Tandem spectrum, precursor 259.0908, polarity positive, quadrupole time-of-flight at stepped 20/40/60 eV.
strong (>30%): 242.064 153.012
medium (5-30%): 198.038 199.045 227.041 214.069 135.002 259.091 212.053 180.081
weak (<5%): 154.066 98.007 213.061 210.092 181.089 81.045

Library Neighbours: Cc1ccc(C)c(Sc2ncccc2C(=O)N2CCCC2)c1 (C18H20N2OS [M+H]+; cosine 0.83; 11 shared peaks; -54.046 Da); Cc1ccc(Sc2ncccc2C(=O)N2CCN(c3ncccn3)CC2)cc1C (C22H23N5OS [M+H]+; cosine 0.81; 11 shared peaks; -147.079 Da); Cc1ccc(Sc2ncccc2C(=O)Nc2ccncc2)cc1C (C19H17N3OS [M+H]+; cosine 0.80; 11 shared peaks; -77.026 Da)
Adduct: [M+H]+
Formula: C14H14N2OS
Fragments: 242.064 C14H12NOS+, 227.041 C13H9NOS+, 199.045 C12H9NS+, 198.038 C12H8NS+, 153.012 C6H5N2OS+
Neutral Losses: H3N (ammonia) to 242.064
Smiles: Cc1ccc(Sc2ncccc2C(N)=O)cc1C
Name: 2-[(3,4-dimethylphenyl)sulfanyl]pyridine-3-carboxamide
